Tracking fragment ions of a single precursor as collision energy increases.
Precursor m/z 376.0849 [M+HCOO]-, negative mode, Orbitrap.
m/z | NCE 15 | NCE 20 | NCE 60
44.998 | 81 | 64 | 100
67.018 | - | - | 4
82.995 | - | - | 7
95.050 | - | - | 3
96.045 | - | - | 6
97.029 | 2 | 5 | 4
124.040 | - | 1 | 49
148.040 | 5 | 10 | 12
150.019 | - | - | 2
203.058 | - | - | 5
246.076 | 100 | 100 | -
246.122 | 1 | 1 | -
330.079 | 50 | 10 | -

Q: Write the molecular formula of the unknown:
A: C17H17NO4S
Q: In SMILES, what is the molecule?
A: c1cocc1C(O)(CNC(=O)c1cc(C)oc1C)c1cccs1
